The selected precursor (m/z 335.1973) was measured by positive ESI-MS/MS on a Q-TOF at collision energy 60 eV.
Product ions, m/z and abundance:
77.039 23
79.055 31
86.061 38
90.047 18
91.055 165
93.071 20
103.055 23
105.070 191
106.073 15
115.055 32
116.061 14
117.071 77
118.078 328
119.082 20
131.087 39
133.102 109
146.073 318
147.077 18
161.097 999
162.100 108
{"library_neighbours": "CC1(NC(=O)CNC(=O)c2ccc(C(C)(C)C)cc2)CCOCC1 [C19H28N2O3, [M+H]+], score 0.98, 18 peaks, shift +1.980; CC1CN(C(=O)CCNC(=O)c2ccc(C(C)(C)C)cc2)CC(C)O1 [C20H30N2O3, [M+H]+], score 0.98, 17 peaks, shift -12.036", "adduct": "[M+H]+", "neutral_mass": "334.1893", "formula": "C18H26N2O4", "fragments": "161.097 C11H13O+, 146.073 C10H10O+, 118.078 C9H10+", "smiles": "COC1CN(C(=O)CNC(=O)c2ccc(C(C)(C)C)cc2)CCO1"}
